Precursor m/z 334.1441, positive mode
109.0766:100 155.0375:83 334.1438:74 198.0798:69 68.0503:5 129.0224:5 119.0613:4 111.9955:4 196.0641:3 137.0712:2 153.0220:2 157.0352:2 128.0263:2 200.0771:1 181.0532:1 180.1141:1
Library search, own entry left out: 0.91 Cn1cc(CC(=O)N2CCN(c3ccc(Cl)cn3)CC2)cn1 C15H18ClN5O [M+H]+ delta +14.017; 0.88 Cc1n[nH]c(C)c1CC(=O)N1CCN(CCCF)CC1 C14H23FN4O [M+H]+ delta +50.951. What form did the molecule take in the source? [M+H]+. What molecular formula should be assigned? C16H20ClN5O. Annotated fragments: 198.0798 C9H13ClN3+, 196.0641 C9H11ClN3+, 155.0375 C7H8ClN2+, 129.0224 C5H6ClN2+, 119.0613 C7H7N2+, 111.9955 C5H3ClN+, 109.0766 C6H9N2+, 68.0503 C4H6N+. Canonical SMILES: Cc1n[nH]c(C)c1CC(=O)N1CCN(c2ncccc2Cl)CC1. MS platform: Bruker timsTOF Pro 2. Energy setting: 20/40/60 eV combined. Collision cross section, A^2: 185.9.
